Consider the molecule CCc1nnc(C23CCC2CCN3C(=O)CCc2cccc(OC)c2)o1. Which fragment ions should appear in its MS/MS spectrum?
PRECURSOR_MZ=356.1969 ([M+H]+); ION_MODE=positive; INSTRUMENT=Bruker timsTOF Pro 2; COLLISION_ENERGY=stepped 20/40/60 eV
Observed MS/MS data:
356.197	50	C20H26N3O3+
300.171	3	C17H22N3O2+
194.130	100	C10H16N3O+
163.076	4	C10H11O2+
139.087	2	C7H11N2O+
138.104	18	C7H12N3+
135.081	21	C9H11O+
113.072	5
105.071	8	C8H9+
103.055	3	C8H7+
96.081	48	C6H10N+
91.055	4	C7H7+
82.066	15	C5H8N+
79.055	3	C6H7+
77.039	3	C6H5+
